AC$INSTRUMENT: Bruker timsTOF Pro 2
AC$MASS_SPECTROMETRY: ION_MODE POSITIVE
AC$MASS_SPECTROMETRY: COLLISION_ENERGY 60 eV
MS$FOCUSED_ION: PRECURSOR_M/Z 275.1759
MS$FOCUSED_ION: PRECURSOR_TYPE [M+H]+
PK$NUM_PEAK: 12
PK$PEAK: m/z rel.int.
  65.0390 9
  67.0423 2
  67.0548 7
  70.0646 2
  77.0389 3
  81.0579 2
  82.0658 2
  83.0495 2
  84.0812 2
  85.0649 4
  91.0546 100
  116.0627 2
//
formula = C16H22N2O2
precursor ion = C16H23N2O2+
name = 3-methyl-N-(oxan-3-yl)-2-phenylazetidine-1-carboxamide
smiles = CC1CN(C(=O)NC2CCCOC2)C1c1ccccc1
